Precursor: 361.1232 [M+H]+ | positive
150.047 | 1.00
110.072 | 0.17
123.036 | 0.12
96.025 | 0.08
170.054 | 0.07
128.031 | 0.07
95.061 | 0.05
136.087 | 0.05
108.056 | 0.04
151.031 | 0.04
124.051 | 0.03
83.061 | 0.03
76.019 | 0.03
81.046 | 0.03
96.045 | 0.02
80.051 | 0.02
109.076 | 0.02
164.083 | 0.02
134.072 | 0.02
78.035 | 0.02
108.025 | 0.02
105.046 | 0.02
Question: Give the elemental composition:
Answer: C16H14F2N6O2
Question: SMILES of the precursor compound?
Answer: Cn1cc(N2CC(c3nc(-c4ccc(C(F)F)nc4)no3)CC2=O)cn1
Question: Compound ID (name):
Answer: 4-{3-[6-(difluoromethyl)pyridin-3-yl]-1,2,4-oxadiazol-5-yl}-1-(1-methyl-1H-pyrazol-4-yl)pyrrolidin-2-one
Question: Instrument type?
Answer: Bruker timsTOF Pro 2
Question: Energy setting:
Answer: 60 eV
